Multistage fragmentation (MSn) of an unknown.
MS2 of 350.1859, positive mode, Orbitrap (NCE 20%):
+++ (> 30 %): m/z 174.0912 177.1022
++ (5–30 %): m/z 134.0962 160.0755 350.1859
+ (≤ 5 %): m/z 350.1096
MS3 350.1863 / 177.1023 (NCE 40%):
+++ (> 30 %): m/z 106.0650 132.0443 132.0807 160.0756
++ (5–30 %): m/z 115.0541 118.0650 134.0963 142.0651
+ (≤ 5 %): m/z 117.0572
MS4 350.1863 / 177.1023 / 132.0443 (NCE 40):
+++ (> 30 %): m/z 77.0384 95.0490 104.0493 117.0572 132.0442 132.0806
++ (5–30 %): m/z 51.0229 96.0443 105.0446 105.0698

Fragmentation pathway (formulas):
C21H24N3O2+, minus C11H11NO gives C10H13N2O+, minus C2H7N gives C8H6NO+
{"adduct": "[M+H]+", "formula": "C21H23N3O2", "smiles": "Cc1ccc(N2CC(NC(=O)N3CCCc4ccccc43)CC2=O)cc1"}
